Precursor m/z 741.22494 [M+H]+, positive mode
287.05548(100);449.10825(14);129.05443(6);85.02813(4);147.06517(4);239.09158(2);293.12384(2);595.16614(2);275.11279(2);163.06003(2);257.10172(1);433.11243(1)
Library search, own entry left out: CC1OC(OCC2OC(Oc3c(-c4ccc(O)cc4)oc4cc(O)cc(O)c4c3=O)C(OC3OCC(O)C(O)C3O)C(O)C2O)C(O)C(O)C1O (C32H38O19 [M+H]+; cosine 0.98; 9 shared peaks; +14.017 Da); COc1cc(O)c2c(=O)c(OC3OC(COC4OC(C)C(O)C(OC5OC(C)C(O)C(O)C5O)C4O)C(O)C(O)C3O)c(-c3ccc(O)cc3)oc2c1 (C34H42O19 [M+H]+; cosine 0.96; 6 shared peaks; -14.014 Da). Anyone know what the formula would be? C33H40O19. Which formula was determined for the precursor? C33H41O19+. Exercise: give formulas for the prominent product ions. 449.10825 C21H21O11+, 287.05548 C15H11O6+, 129.05443 C6H9O3+. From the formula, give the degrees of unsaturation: 14. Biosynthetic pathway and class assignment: Shikimates and Phenylpropanoids > Flavonoids. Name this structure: Clitorin. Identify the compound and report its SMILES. CC1OC(OCC2OC(Oc3c(-c4ccc(O)cc4)oc4cc(O)cc(O)c4c3=O)C(OC3OC(C)C(O)C(O)C3O)C(O)C2O)C(O)C(O)C1O. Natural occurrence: Lysimachia nummularia, Lysimachia fortunei, Lysimachia christinae, Ginkgo biloba and 10 more. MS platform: Orbitrap ID-X. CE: 15% (normalized).
